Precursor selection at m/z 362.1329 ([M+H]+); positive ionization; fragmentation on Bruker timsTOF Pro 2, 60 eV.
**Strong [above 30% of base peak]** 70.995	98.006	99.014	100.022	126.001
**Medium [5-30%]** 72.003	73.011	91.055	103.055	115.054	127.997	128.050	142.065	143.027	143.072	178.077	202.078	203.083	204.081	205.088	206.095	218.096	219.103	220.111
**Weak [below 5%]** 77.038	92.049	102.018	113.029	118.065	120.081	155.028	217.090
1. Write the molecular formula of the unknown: C21H19N3OS
2. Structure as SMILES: Cc1ncsc1C(=O)NCC(c1ccccc1)c1c[nH]c2ccccc12
